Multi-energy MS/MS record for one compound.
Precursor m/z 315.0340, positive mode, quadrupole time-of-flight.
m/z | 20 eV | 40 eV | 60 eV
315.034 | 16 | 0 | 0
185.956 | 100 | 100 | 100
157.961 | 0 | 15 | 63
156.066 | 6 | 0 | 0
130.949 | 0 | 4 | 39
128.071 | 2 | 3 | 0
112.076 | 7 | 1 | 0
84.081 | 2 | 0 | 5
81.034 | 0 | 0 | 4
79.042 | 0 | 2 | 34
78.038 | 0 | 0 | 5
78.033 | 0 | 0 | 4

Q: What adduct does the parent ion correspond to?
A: [M+H]+
Q: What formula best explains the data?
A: C12H15BrN2O3
Q: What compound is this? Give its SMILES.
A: Cn1cc(Br)cc1C(=O)N1CCC(C(=O)O)CC1
Q: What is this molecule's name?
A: 1-(4-bromo-1-methyl-1H-pyrrole-2-carbonyl)piperidine-4-carboxylic acid
